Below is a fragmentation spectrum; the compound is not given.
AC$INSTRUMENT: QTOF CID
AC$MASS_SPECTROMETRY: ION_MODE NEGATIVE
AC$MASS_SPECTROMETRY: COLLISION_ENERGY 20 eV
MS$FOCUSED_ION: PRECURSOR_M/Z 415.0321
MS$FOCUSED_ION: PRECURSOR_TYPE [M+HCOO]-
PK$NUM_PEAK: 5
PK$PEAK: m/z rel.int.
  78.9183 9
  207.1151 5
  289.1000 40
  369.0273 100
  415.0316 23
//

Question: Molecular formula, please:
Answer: C15H19BrN2O2S
Question: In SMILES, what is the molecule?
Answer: O=C(NCc1ccc(Br)s1)NC1C2CCOC2C12CCC2
Question: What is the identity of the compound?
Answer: 1-[(5-bromothiophen-2-yl)methyl]-3-{4-oxaspiro[bicyclo[3.2.0]heptane-6,1'-cyclobutan]-7-yl}urea
